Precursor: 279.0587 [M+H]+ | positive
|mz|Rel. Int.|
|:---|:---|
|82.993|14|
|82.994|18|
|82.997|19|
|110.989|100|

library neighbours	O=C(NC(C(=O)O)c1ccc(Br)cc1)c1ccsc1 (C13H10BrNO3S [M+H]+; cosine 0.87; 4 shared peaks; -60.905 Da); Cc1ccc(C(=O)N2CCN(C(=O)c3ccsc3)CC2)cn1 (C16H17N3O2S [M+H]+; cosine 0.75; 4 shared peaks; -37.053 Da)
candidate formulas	C13H11FN2O2S (-4.0 ppm), C10H13Cl2FN4 (+4.7 ppm), C17H11O2P (+6.3 ppm), C9H12F5O2P (+6.9 ppm); 47 CHNOPSFCl formulas within 10 ppm
formula	C13H11FN2O2S
groups	amide; benzene ring; thiophene; aryl fluoride
smiles	NC(=O)C(NC(=O)c1ccsc1)c1ccc(F)cc1
instrument	Bruker timsTOF Pro 2
collision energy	60 eV
ccs	158.5
